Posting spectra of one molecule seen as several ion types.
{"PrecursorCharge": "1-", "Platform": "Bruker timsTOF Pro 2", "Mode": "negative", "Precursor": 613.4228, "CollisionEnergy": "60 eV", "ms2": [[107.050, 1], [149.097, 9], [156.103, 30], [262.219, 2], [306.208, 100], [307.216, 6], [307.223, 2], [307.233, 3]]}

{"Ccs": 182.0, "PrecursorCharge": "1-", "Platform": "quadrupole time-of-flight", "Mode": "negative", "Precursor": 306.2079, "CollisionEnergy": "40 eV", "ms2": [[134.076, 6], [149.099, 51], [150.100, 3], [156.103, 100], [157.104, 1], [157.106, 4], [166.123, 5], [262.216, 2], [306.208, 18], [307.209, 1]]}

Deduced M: 307.2150 from 613.4228 as [2M-H]-, 307.2152 from 306.2079 as [M-H]-.
Elemental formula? C18H29NO3
Annotate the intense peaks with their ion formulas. from the [2M-H]- precursor, 306.208 C18H28NO3-; 156.103 C8H14NO2-; 149.097 C10H13O-
In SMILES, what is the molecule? CC(C)=CC1C(C(=O)N2CCCC(CCC(=O)O)C2)C1(C)C
